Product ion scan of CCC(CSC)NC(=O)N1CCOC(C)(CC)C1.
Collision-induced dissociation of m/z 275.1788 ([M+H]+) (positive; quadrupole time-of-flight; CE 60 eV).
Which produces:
MAJOR, 30-100%: 70.0296 [C3H4NO+] 84.0815 [C5H10N+] 88.0400 [C3H6NO2+]. MODERATE, 5-30%: 70.0658 [C4H8N+] 72.0813 [C4H10N+] 81.0578 [C5H7N+] 82.0655 [C5H8N+] 87.0799 [C5H11O+] 94.0655 [C6H8N+] 96.0444 [C5H6NO+] 112.1134 [C7H14N+] 130.1234 [C7H16NO+].
CCS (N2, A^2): 164.4
